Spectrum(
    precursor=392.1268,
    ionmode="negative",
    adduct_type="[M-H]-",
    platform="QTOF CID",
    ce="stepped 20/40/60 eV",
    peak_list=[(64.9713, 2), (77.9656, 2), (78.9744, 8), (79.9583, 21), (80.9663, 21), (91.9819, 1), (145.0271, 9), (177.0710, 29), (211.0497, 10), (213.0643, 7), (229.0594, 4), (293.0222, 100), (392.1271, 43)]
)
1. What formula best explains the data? C16H22F3N3O3S
2. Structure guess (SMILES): CC1CCN(S(=O)(=O)NCCNC(=O)c2ccc(C(F)(F)F)cc2)CC1
